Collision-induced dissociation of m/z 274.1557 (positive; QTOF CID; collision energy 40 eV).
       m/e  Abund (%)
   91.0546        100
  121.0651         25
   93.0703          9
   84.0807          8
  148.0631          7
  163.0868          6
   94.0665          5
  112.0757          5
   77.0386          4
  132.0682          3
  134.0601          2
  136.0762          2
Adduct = [M+H]+
Formula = C15H19N3O2
Smiles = COc1ccccc1Cc1noc(C2CCNCC2)n1
